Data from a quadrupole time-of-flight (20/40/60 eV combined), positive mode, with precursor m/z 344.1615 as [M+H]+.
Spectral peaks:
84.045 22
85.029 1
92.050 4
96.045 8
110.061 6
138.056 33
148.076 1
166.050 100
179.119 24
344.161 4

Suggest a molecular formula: C18H21N3O4
Functional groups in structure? amide; phenol; pyridine
Annotated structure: Cc1cc(O)cc(=O)n1CC(=O)N(C)C1CCOC1c1cccnc1
